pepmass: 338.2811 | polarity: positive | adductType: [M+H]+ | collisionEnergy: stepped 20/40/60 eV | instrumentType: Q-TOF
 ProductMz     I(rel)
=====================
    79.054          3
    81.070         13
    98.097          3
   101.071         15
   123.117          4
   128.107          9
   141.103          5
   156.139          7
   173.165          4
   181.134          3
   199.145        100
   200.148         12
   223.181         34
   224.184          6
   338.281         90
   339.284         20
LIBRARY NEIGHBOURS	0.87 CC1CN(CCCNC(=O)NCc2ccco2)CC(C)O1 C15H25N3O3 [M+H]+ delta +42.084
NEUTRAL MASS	337.2729
CANDIDATE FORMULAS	C19H35N3O2 (+2.7 ppm), C12H32FN9O (+7.2 ppm), C14H33F2N7 (-8.1 ppm), C24H35N (-9.3 ppm); 8 CHNOPSFCl formulas within 10 ppm
FORMULA	C19H35N3O2
SMILES	CC1CN(CCCNC(=O)NCC2CCCC3(CC3)C2)CC(C)O1
NAME	1-[3-(2,6-dimethylmorpholin-4-yl)propyl]-3-({spiro[2.5]octan-5-yl}methyl)urea
